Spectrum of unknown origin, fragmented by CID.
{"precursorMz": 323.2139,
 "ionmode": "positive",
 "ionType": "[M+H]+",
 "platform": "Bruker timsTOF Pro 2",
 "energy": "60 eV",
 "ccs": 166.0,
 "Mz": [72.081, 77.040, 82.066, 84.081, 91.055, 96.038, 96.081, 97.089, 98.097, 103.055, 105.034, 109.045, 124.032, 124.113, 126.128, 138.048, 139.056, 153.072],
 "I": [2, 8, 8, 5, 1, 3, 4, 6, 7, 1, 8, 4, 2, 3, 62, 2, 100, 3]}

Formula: C18H27FN2O2
Smiles: Fc1cc(CCC(=O)NCC2CCN(CC)CC2)ccc1OC
